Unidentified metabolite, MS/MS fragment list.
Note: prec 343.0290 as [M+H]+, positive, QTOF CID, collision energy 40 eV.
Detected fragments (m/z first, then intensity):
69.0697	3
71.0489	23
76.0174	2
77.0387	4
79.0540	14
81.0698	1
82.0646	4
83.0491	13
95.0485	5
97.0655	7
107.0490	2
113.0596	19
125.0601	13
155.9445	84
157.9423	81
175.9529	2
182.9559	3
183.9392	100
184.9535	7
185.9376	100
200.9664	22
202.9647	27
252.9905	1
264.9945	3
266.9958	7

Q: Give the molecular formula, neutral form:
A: C13H15BrN2O4
Q: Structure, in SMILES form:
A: O=C(O)CC1(NC(=O)c2ccc(Br)cn2)CCOCC1
